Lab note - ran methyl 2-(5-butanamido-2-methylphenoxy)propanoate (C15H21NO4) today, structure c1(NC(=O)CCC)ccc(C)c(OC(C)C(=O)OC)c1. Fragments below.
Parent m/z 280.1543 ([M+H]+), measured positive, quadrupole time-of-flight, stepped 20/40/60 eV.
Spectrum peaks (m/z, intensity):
220.1341 100
150.0922 94
106.0657 30
178.0870 17
122.0606 14
117.0576 14
132.0814 12
77.0389 11
123.0681 11
79.0545 9
